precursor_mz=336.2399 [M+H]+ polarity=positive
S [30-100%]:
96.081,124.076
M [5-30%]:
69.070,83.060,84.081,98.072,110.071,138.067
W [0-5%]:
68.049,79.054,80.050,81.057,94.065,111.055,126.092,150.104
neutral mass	335.2321
formula	C17H29N5O2
precursor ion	C17H30N5O2+
smiles	C1CCN(CC(=O)Nc2cc(C)nn2C(C)(C)C)C(CC(N)=O)C1
instrument	Bruker timsTOF Pro 2
collision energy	60 eV
ccs	183.7
